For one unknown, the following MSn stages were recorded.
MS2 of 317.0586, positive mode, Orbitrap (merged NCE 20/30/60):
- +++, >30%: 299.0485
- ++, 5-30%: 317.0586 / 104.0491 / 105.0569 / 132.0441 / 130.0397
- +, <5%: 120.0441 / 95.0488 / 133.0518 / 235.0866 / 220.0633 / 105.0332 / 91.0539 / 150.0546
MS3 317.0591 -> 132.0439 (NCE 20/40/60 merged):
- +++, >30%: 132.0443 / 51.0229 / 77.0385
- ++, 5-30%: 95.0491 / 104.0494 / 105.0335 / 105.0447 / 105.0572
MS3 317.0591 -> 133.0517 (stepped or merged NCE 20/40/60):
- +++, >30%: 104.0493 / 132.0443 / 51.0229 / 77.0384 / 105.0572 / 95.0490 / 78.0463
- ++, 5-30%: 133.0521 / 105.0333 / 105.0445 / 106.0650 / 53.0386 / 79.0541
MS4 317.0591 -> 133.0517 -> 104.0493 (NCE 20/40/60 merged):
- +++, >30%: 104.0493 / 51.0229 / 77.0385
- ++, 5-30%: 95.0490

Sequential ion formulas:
C15H13N2O4S+ -(C7H7NO3S)-> C8H6NO+
C15H13N2O4S+ -(C7H6NO3S)-> C8H7NO+ -(CHO)-> C7H6N+
Adduct: [M+H]+
Formula: C15H12N2O4S
Smiles: S1(=O)(=O)N=C(N(C)c2ccccc2C(=O)O)c2ccccc21
